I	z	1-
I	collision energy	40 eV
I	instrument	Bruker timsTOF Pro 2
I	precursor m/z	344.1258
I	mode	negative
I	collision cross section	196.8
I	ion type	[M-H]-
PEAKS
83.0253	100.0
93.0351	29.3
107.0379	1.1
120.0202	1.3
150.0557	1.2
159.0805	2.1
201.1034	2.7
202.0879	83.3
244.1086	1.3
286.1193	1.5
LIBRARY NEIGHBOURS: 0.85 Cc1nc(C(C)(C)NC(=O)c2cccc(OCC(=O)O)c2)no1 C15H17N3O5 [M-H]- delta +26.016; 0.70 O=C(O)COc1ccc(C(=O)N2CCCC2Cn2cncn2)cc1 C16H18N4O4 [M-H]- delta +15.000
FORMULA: C17H19N3O5
SMILES: Cc1nc(C2(NC(=O)c3ccc(OCC(=O)O)cc3)CCCC2)no1
